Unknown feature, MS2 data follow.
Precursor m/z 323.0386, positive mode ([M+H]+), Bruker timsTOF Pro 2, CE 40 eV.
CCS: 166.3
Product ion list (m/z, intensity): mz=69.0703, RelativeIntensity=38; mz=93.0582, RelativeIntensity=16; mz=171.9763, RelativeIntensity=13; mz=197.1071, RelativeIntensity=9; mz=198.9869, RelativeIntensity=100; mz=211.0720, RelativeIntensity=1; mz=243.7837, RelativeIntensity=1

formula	C14H15BrN2O2
smiles	C1CCCC1C(=O)N1CC(=O)Nc2cc(Br)ccc21
name	7-bromo-4-cyclopentanecarbonyl-1,2,3,4-tetrahydroquinoxalin-2-one
